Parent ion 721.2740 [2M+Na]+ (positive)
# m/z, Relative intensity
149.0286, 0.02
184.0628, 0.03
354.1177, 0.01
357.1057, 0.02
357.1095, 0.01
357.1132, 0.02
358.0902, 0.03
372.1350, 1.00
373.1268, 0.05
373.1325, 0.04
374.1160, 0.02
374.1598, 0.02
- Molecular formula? C20H19N3O3
- Ring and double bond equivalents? 13
- MS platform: Bruker timsTOF Pro 2
- CE: 60 eV
- Collision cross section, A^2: 252.5
